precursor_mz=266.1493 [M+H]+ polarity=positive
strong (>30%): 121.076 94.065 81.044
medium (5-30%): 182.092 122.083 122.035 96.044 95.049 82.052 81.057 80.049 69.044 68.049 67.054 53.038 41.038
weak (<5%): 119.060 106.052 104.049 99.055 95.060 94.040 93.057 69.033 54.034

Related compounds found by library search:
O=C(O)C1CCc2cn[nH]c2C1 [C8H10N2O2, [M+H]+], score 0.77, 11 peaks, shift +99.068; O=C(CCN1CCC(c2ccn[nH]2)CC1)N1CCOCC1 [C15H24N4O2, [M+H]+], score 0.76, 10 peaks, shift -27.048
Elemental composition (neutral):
C13H19N3O3
Proposed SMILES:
O(NC(=O)C1CCCn2nccc21)C1CCCCO1
Which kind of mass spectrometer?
Orbitrap ID-X
Collision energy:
NCE 60
